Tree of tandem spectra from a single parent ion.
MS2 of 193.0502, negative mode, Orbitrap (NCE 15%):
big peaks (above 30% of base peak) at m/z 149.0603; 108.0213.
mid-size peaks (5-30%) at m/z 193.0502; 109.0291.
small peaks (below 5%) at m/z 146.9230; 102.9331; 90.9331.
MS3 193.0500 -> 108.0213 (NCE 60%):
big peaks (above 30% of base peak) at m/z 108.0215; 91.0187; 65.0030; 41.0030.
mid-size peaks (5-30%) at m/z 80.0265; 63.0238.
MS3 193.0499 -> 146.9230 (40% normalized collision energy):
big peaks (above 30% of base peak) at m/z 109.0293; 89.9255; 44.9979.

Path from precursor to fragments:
C10H9O4- -(C4H5O2)-> C6H4O2-
Determine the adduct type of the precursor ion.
[M-H]-
Candidate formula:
C10H10O4
Q: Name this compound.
3-methyl-2,3-dihydro-1,4-benzodioxine-2-carboxylic acid
Putative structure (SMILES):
CC1Oc2ccccc2OC1C(=O)O
